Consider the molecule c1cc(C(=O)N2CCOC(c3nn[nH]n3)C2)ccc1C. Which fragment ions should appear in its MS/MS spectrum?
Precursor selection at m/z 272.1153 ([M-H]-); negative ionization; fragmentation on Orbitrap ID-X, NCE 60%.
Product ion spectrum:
{"mz_array": [41.0029,42.0093,55.0185,66.0345,91.0549,133.0654,135.0447,158.0607,160.0762,176.0712,178.0867],
 "intensity_array": [7,100,4,8,57,18,32,6,3,11,3]}
